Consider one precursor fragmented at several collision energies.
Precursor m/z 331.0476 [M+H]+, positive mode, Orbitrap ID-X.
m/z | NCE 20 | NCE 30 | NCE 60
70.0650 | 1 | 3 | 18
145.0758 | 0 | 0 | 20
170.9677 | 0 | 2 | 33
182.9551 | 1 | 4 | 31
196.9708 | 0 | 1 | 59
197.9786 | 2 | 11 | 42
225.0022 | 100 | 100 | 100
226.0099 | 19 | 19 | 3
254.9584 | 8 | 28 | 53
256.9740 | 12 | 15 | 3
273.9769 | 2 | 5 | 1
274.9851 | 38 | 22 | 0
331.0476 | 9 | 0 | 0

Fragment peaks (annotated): 274.9851 C9H12BrN2OS+; 256.9740 C9H10BrN2S+; 254.9584 C9H8BrN2S+; 226.0099 C9H11BrN2+; 225.0022 C9H10BrN2+; 197.9786 C7H7BrN2+; 196.9708 C7H6BrN2+; 182.9551 C6H4BrN2+
Which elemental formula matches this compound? C13H19BrN2OS
In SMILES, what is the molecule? CC(C)(C)[S+]([O-])N1CCCC1c1cncc(Br)c1
What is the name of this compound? 3-bromo-5-((S)-1-((S)-tert-butylsulfinyl)pyrrolidin-2-yl)pyridine
